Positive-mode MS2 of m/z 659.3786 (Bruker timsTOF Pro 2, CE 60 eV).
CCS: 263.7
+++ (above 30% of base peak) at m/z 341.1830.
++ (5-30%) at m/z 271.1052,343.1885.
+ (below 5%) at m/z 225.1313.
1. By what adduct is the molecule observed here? [2M+Na]+
2. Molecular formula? C18H26N2O3
3. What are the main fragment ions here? 341.1830 C18H26N2NaO3+, 271.1052 C13H16N2NaO3+
4. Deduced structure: CCC(C)(C)N1CCN(C(=O)Cc2cccc(C(=O)O)c2)CC1
